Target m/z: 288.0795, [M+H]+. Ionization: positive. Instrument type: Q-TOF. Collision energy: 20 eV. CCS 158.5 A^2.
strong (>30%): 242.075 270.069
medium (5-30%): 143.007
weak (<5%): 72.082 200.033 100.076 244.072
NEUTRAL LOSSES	H2O (water) to 270.069; CH2O2 (formic acid (or H2O + CO)) to 242.075
FORMULA	C13H15ClFNO3
SMILES	CC(C)(CNC(=O)Cc1c(F)cccc1Cl)C(=O)O
